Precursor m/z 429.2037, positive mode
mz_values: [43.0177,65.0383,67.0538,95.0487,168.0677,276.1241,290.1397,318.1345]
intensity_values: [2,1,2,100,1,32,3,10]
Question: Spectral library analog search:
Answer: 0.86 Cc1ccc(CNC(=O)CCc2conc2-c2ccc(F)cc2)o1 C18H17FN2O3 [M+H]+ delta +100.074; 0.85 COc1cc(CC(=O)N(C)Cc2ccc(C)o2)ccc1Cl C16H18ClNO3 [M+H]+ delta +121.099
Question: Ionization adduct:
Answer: [M+H]+
Question: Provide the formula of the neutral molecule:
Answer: C24H24N6O2
Question: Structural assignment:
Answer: Cc1ccc(CNC(=O)CCc2nnc3c4cc(-c5ccc(C)c(C)c5)nn4ccn23)o1
Question: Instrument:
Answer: Orbitrap ID-X
Question: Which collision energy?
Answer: NCE 60
